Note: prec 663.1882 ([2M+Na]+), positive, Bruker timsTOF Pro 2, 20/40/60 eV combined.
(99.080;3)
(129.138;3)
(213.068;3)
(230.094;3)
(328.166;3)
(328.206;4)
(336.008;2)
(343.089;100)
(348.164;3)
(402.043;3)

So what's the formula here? C16H17FN2O2S. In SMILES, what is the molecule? CC(C)(NC(=O)CNC(=O)c1ccsc1)c1ccc(F)cc1.
